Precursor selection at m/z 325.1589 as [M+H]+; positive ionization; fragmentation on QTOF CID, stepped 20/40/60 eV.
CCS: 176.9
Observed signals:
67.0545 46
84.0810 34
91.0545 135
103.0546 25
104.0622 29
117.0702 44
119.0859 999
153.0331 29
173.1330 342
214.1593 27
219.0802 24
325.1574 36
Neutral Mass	324.1508
Precursor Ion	C16H25N2O3S+
Fragments	173.1330 C13H17+, 119.0859 C9H11+, 117.0702 C9H9+, 91.0545 C7H7+, 84.0810 C5H10N+, 67.0545 C5H7+
Formula	C16H24N2O3S
Rdbe	6
Groups	amide, sulfonamide, benzene ring
Smiles	CNS(=O)(=O)CC(=O)NCC1(c2ccc(C)c(C)c2)CCC1
